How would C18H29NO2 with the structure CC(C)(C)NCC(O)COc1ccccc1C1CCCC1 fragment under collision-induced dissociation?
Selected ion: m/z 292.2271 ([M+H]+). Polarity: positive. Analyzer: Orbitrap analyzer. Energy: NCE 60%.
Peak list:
strong (above 30% of base peak)	56.049 [C3H6N+],57.070 [C4H9+],74.060 [C3H8NO+],105.070 [C8H9+],121.064 [C8H9O+],133.064 [C9H9O+]
medium (5-30%)	67.054 [C5H7+],69.070 [C5H9+],79.054 [C6H7+],91.054 [C7H7+],95.049 [C6H7O+],107.049 [C7H7O+],119.085 [C9H11+],159.080 [C11H11O+]
